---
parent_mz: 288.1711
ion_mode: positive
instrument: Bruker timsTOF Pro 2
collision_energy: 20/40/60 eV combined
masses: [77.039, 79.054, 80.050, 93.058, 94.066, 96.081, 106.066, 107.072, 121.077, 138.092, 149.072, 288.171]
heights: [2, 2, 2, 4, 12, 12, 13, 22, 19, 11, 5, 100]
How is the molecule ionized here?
[M+H]+
Give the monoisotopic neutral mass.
287.1634
Precursor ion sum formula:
C16H22N3O2+
Give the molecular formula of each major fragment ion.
121.077 C7H9N2+; 107.072 C7H9N+; 106.066 C7H8N+; 96.081 C6H10N+; 94.066 C6H8N+
Which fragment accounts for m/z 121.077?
C7H9N2+
What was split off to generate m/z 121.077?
C9H13NO2
What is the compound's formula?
C16H21N3O2
Double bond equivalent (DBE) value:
8
Present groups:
amide; pyridine
Structure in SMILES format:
Cc1cnccc1CNC(=O)C(C)(C)c1c(C)noc1C
